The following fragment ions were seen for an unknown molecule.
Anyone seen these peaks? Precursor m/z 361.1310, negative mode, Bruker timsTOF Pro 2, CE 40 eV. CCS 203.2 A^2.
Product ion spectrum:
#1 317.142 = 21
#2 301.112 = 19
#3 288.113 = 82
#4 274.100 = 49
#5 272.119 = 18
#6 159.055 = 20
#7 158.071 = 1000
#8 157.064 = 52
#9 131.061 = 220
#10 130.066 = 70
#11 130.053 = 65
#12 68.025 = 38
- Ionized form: [M-H]-
- Molecular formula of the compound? C20H18N4O3
- Structure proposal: Cc1cc(-n2cncn2)ccc1C(=O)N1Cc2ccccc2CC1C(=O)O
